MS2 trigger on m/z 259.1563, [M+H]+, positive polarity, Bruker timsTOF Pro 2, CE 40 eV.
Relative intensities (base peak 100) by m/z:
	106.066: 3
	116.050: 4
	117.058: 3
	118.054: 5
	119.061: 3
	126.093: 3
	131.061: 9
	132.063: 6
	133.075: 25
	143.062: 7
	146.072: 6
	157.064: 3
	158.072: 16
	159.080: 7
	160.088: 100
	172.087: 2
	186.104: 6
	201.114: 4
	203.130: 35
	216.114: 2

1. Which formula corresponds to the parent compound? C14H18N4O
2. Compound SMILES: CCC(=O)N1CCN(c2cccc3[nH]ncc23)CC1
